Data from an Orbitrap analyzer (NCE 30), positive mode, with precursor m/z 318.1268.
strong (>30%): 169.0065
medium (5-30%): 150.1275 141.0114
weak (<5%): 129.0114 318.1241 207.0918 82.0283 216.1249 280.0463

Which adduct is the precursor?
[M+H]+
Formula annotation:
C16H19N3O2S
Connectivity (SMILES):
CC(C)(C)c1ccc(NC(=O)CSc2nccc(=O)[nH]2)cc1
